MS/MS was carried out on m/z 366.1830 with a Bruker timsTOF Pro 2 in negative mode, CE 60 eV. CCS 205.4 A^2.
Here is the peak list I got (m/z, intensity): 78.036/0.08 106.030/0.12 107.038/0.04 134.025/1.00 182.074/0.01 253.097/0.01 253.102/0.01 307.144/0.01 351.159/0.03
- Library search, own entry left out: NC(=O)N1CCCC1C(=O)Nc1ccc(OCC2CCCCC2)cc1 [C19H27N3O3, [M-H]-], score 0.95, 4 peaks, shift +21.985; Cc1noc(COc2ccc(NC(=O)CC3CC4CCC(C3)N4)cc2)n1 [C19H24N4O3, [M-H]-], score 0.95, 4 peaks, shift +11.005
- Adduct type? [M-H]-
- Uncharged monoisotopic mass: 367.1896
- Which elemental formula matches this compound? C21H25N3O3
- Elucidated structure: COc1ccc(NC(=O)c2ccc(CN3CCCC(C(N)=O)C3)cc2)cc1
